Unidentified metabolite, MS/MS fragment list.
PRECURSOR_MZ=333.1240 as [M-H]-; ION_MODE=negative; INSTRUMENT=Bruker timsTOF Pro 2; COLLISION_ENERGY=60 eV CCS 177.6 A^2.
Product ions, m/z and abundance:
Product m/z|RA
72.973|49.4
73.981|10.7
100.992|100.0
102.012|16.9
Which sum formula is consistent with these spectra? C15H19ClN6O. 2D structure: CCn1ncc(Cl)c1C(=O)NC1CCCN(c2cccnn2)C1.
